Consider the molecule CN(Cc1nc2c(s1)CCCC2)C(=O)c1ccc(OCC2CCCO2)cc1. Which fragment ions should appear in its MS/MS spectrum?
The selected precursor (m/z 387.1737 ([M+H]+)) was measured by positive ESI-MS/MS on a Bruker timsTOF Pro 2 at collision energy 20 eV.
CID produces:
big peaks [above 30% of base peak]: 152.0533 [C8H10NS+] 205.0864 [C12H13O3+] 387.1745 [C21H27N2O3S+] | mid-size peaks [5-30%]: 121.0286 [C7H5O2+] 236.1288 [C13H18NO3+] | small peaks [below 5%]: 154.0494
Collision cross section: 205.0
